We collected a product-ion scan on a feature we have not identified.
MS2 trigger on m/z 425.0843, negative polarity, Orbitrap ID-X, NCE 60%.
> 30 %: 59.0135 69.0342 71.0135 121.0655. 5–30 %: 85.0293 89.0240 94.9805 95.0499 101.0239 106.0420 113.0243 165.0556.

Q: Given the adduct [M+Cl]-, what is the neutral mass? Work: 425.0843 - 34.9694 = 390.1149 Da.
Mass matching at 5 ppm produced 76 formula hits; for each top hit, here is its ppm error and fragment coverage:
C17H23FO7S +0.1 ppm, 100%
C13H22N6O4S2 +1.3 ppm, 100%
C16H22O11 -3.4 ppm, 97%
Candidate C16H22O11 preferred (-3.4 ppm, RDBE 6); candidates such as C17H23FO7S achieve the same coverage only with more heteroatom kinds.
Candidate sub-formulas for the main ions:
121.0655 C8H9O-, loss of C8H13ClO10
106.0420 C7H6O-, loss of C9H16ClO10
101.0239 C4H5O3-, loss of C12H17ClO8
89.0240 C3H5O3-, loss of C13H17ClO8
71.0135 C3H3O2-, loss of C13H19ClO9
69.0342 C4H5O-, loss of C12H17ClO10
59.0135 C2H3O2-, loss of C14H19ClO9; acetate or sugar cross-ring ion
Substructures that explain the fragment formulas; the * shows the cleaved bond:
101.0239 *C(O)C(O)C(*)CO
So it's CC1OC(=O)CC2C(C(=O)O)=COC(OC3OC(CO)C(O)C(O)C3O)C12, which fits C16H22O11.
What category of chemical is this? Organooxygen compounds
